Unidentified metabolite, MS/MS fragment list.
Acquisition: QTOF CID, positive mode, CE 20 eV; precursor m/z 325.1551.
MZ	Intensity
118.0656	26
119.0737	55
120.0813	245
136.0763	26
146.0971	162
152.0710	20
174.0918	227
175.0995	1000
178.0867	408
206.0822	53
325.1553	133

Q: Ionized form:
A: [M+H]+
Q: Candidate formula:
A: C19H20N2O3
Q: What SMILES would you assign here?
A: CC(=O)Nc1ccc(OC(C)C(=O)N2CCc3ccccc32)cc1
